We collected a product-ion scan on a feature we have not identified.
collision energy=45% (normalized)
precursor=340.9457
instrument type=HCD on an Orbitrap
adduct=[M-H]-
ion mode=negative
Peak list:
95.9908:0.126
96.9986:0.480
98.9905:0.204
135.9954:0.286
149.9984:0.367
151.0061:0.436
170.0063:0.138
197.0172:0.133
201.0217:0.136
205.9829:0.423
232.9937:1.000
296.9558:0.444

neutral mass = 341.9536
precursor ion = C12H6ClN2O4S2-
formula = C12H7ClN2O4S2
groups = carboxylic acid, aniline nitrogen, nitrile, sulfonamide, benzene ring, thiophene, aryl chloride
smiles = N#Cc1cc(NS(=O)(=O)c2ccc(C(=O)O)s2)ccc1Cl
